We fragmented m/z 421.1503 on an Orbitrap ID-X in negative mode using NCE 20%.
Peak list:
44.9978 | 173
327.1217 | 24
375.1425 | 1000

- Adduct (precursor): [M+HCOO]-
- MONOISOTOPIC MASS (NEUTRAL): 376.1522
- Which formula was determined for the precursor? C21H25O9-
- Predicted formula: C20H24O7
- Ring/double-bond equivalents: 9
- Superclass/class: Lignans, neolignans and related compounds > Aryltetralin lignans > 9,9p-dihydroxyaryltetralin lignans
- Biosynthetic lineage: Shikimates and Phenylpropanoids; Lignans; Arylnaphthalene and aryltetralin lignans
- Which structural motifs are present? phenol, alcohol, methoxy, benzene ring
- Which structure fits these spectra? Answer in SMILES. COc1cc(C2c3cc(O)c(OC)cc3CC(O)(CO)C2CO)ccc1O
- What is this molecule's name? Cycloolivil
